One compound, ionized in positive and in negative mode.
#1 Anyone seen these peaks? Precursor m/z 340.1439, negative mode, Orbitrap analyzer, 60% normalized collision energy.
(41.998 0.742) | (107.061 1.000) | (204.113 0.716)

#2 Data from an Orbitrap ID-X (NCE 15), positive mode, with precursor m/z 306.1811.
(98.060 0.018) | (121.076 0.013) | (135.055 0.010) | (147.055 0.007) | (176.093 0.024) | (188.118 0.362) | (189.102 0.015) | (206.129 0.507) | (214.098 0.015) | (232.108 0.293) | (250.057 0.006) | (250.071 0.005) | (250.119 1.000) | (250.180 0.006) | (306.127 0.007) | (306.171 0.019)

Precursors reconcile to 305.1745 from 340.1439 as [M+Cl]-, 305.1738 from 306.1811 as [M+H]+.
1. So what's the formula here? C16H23N3O3
2. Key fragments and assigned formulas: from the [M+Cl]- precursor, 41.998 CNO-
3. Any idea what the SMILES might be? CC(C)(C)OC(=O)N1CCC(C(=O)Nc2ccccc2N)C1
